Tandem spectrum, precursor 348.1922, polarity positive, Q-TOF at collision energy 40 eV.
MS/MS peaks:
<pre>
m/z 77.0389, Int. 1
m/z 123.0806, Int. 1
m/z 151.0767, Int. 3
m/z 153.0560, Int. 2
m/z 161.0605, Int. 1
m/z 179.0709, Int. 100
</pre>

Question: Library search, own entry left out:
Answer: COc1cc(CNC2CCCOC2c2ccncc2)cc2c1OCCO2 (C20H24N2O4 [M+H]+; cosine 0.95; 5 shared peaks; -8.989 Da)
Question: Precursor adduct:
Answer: [M+H]+
Question: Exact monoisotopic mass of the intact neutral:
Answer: 347.1845
Question: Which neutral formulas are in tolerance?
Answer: C18H25N3O4 (+1.2 ppm), C13H28F3N3O2S (-1.5 ppm), C14H29F3NO3P (+3.5 ppm), C16H30FN3S2 (-4.6 ppm), C17H28F2NO2P (+6.8 ppm); 35 CHNOPSFCl formulas within 10 ppm
Question: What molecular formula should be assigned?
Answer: C18H25N3O4
Question: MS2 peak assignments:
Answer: 179.0709 C10H11O3+
Question: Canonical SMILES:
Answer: c12cc(CN3CCCC(N4CCNC4=O)C3)cc(OC)c1OCCO2
